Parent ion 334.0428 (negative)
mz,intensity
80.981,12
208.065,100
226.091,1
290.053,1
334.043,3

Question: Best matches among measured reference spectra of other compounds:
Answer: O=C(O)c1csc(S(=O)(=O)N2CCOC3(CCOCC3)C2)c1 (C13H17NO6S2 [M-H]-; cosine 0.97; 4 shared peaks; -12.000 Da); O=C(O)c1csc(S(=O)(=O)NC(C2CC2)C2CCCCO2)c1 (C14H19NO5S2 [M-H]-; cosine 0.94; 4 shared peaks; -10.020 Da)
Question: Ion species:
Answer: [M-H]-
Question: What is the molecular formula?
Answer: C12H17NO6S2
Question: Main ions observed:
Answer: 208.065 C7H14NO4S-, 80.981 C4HS-
Question: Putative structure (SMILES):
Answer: C1COCC(CCOC)N1S(=O)(=O)c1cc(C(=O)O)cs1
Question: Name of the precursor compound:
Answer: 5-{[3-(2-methoxyethyl)morpholin-4-yl]sulfonyl}thiophene-3-carboxylic acid
Question: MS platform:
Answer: Bruker timsTOF Pro 2
Question: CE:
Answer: 20 eV
Question: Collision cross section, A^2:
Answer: 173.8
